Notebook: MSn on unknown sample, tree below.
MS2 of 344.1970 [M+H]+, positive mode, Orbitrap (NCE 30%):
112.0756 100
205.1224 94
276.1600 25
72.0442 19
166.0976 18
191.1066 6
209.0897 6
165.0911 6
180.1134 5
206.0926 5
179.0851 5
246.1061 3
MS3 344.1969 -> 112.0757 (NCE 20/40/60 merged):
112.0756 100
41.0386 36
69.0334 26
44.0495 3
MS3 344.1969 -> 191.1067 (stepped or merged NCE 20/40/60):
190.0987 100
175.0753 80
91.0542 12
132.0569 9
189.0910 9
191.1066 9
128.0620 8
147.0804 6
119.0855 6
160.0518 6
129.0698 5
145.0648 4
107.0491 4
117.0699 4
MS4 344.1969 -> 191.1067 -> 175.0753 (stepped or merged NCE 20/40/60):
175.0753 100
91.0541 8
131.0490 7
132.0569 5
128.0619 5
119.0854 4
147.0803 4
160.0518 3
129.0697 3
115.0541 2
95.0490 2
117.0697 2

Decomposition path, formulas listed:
C19H26N3O3+ -(C13H16N2O2)-> C6H10NO+
C19H26N3O3+ -(C7H11N3O)-> C12H15O2+ -(CH4)-> C11H11O2+
Question: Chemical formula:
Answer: C19H25N3O3
Question: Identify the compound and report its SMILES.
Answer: Cc1c(C)c2c(c(C)c1O)CCC(C)(C(=O)NCCn1cccn1)O2
